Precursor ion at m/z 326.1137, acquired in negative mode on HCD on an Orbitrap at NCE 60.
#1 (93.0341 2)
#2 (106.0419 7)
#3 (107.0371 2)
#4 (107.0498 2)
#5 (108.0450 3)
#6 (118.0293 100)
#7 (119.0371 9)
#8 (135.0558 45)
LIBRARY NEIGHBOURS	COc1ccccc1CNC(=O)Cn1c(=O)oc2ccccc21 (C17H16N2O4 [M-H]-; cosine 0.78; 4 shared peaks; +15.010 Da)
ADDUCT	[M-H]-
FORMULA	C17H17N3O4
SMILES	Cc1ccc(NC(=O)NN=Cc2ccc(OCC(=O)O)cc2)cc1
